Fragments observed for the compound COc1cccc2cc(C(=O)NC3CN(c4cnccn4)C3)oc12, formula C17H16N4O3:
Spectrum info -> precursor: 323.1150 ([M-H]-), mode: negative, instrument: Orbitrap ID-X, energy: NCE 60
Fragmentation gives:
41.998 142 CNO-
104.026 69 C5H2N3-
117.034 30
132.021 999
147.044 191
